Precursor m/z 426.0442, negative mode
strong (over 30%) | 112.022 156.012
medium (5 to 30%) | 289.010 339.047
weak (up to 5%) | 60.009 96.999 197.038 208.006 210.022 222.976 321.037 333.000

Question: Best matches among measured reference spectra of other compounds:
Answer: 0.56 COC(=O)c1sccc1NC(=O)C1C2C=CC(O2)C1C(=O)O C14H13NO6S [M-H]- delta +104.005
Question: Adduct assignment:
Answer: [M-H]-
Question: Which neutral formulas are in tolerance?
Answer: C16H17N3O7S2 (+1.6 ppm), C13H10FN7O9 (-2.2 ppm), C12H13F3N5O7P (+2.4 ppm), C11H9F4N7O7 (+3.6 ppm); 135 CHNOPSFCl formulas within 5 ppm
Question: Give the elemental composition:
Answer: C16H17N3O7S2
Question: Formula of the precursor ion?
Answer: C16H16N3O7S2-
Question: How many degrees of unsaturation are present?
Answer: 10
Question: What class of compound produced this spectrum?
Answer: Lactams / Beta lactams
Question: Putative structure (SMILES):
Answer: COC1(NC(=O)Cc2cccs2)C(=O)N2C(C(=O)O)=C(COC(N)=O)CSC21
Question: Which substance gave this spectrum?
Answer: cefoxitin
Question: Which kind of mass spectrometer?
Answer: Orbitrap ID-X
Question: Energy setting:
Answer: 15% (normalized)
